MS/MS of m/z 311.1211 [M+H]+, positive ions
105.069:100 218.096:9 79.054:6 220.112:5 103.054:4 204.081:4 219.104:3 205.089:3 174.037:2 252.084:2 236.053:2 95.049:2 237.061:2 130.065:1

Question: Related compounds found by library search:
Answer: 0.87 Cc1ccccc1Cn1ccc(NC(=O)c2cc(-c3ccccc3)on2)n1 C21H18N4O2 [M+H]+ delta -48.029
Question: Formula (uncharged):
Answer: C18H18N2OS
Question: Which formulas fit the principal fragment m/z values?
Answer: 218.096 C16H12N+, 105.069 C8H9+, 79.054 C6H7+
Question: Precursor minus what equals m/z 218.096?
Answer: C2H7NOS
Question: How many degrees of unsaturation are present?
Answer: 11
Question: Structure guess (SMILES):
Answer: Cc1ccccc1Cn1cc(SCC(N)=O)c2ccccc21
Question: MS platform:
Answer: Orbitrap ID-X
Question: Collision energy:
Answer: NCE 60%
